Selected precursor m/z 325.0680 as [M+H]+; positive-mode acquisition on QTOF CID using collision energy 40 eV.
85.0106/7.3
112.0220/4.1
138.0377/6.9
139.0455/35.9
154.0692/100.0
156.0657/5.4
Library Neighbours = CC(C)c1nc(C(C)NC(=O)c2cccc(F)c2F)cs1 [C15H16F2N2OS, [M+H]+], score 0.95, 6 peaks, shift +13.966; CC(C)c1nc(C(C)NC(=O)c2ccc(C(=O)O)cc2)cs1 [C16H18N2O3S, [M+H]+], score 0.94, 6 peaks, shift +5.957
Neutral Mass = 324.0602
Formula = C14H16N2O3S2
Precursor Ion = C14H17N2O3S2+
Fragments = 154.0692 C8H12NS+, 139.0455 C7H9NS+, 138.0377 C7H8NS+, 112.0220 C5H6NS+, 85.0106 C4H5S+
Name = 5-({1-[2-(propan-2-yl)-1,3-thiazol-4-yl]ethyl}carbamoyl)thiophene-2-carboxylic acid
Smiles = CC(C)c1nc(C(C)NC(=O)c2ccc(C(=O)O)s2)cs1
